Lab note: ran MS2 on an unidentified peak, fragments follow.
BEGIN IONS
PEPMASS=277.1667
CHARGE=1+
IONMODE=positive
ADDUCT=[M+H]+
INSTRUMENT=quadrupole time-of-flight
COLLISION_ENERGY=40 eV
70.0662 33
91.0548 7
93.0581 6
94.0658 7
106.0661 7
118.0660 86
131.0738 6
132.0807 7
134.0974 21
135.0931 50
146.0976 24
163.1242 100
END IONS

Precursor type [M+H]+; M(neutral) = 277.1667 - 1.0073 = 276.1594 Da.
Within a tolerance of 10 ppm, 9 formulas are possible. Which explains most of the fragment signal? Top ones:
C11H21FN4O3 -1.3 ppm, 17%
C14H20N4O2 +2.9 ppm, 98%
C12H25N2O3P -3.1 ppm, 15%
C9H21ClN8 +6.0 ppm, 13%
C11H24N4O2S -9.3 ppm, 13%
Selected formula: C14H20N4O2 (error +2.9 ppm, RDBE 7).
Given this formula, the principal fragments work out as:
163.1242 C10H15N2+, loss of C4H6N2O2
146.0976 C10H12N+, loss of C4H9N3O2
135.0931 C8H11N2+, loss of C6H10N2O2
134.0974 C9H12N+, loss of C5H9N3O2
132.0807 C9H10N+, loss of C5H11N3O2
118.0660 C8H8N+, loss of C6H13N3O2
70.0662 C4H8N+, loss of C10H13N3O2; pyrrolinium (proline/pyrrolidine immonium)
Annotation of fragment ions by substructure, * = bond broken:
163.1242 *N1CCC(Nc2ccccc2)C1
146.0976 *CCC(C*)Nc1ccccc1
70.0662 *C1CCN(*)C1
Final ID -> CC(NC(N)=O)C(=O)N1CCC(Nc2ccccc2)C1 | C14H20N4O2
